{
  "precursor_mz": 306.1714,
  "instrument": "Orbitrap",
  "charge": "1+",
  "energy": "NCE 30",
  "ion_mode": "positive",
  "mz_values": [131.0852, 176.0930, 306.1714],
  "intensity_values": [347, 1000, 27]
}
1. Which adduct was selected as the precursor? [M+H]+
2. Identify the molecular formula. C18H19N5
3. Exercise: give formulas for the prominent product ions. 176.0930 C8H10N5+, 131.0852 C10H11+
4. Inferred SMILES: c1ccc2c(c1)CCCC2Nc1ncnc2c1ncn2C1CC1
